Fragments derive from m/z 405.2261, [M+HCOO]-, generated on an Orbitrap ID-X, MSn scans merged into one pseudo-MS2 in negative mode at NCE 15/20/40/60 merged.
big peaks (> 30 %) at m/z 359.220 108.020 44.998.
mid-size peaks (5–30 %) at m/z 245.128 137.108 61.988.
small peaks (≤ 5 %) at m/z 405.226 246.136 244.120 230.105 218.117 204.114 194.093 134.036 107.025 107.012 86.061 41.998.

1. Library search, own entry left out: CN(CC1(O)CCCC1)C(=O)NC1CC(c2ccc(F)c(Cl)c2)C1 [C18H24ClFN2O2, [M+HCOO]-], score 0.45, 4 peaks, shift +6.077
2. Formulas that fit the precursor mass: C18H28N6O2 (+1.5 ppm), C15H32ClF3N4 (+3.2 ppm), C13H29ClN10 (+3.8 ppm), C23H30F2O (+4.0 ppm); 14 CHNOPSFCl formulas within 5 ppm
3. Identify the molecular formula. C18H28N6O2
4. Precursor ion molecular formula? C19H29N6O4-
5. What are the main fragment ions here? 359.220 C18H27N6O2-; 137.108 C8H13N2-; 134.036 C6H4N3O-; 108.020 C4H2N3O-; 86.061 C4H8NO-
6. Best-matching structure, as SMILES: Cn1cc(C(=O)Nc2cnn(CCN3CCOCC3)c2)c(C(C)(C)C)n1
